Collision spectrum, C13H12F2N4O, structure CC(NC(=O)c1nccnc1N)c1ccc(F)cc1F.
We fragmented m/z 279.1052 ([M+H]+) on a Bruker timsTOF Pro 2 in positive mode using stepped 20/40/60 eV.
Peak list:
- MAJOR, > 30 %: 94.0402 [C4H4N3+], 101.0388 [C8H5+], 121.0451 [C8H6F+], 122.0352 [C5H4N3O+], 139.0618 [C5H7N4O+], 141.0515 [C8H7F2+], 279.1059 [C13H13F2N4O+]
- MODERATE, 5–30 %: 67.0293, 75.0232 [C6H3+], 95.0348
- MINOR, ≤ 5 %: 74.0150, 96.0559 [C4H6N3+], 115.0356 [C6H5F2+], 129.0450, 165.0770 [C7H9N4O+]
